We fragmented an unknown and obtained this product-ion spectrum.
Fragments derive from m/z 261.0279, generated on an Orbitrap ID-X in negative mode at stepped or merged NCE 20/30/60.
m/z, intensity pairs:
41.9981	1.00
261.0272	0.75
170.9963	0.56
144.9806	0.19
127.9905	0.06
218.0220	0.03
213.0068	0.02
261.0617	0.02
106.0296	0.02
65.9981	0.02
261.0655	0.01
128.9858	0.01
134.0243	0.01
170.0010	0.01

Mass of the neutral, [M-H]- basis: 261.0279 + 1.0073 = 262.0352 Da
19 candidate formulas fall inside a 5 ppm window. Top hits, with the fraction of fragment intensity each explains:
C6H13F2N2O3PS -0.3 ppm, 69%
C8H11N2O6P -1.1 ppm, 100%
C5H9F3N4O3S +1.6 ppm, 83%
C9H11ClN2O5 -1.8 ppm, 100%
C9H12FN2O2PS +4.1 ppm, 58%
Spectrum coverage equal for C9H11ClN2O5 and C8H11N2O6P. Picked C9H11ClN2O5, -1.8 ppm, RDBE 5.
Key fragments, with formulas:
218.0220 C8H9ClNO4-, loss of CHNO
170.9963 C6H4ClN2O2-, loss of C3H6O3
144.9806 C4H2ClN2O2-, loss of C5H8O3
41.9981 CNO-, loss of C8H10ClNO4; cyanate
Compound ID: 5-Chloro-2'-deoxyuridine; molecular formula C9H11ClN2O5; SMILES O=c1[nH]c(=O)n(C2CC(O)C(CO)O2)cc1Cl
